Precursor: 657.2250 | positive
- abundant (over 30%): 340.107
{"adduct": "[2M+Na]+", "formula": "C16H16FN3O3", "fragments": "340.107 C16H16FN3NaO3+", "instrument": "Bruker timsTOF Pro 2", "collision_energy": "40 eV", "ccs": "252.9"}
